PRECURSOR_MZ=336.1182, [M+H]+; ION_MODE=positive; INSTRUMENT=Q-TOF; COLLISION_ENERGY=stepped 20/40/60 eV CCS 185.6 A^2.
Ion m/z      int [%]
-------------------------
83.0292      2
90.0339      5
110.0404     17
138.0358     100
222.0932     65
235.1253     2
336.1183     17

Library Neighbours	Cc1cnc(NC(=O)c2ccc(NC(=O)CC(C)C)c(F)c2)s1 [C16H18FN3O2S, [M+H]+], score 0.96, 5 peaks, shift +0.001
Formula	C16H18FN3O2S
Smiles	CC(C)CC(=O)Nc1ccc(C(=O)N(C)c2nccs2)cc1F
